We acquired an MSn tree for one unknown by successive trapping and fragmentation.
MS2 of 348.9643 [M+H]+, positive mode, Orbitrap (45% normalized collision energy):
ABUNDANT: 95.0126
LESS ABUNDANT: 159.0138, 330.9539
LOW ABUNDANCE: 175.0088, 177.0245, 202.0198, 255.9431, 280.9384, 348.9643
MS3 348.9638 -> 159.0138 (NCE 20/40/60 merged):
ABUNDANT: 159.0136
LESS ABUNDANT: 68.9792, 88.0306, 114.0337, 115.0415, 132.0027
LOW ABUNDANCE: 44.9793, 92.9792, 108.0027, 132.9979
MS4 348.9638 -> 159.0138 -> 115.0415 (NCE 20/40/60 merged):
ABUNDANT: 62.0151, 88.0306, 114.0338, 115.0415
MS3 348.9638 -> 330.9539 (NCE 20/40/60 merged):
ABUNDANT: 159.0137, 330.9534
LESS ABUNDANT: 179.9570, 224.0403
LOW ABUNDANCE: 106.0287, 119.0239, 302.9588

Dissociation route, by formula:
C14H10BrN2O2S+ -(C5H5BrNO2)-> C9H5NS+ -(CS)-> C8H5N+
C14H10BrN2O2S+ -(H2O)-> C14H8BrN2OS+
FORMULA: C14H9BrN2O2S
SMILES: O=C(Nc1nc(-c2ccc(Br)cc2)cs1)c1ccco1
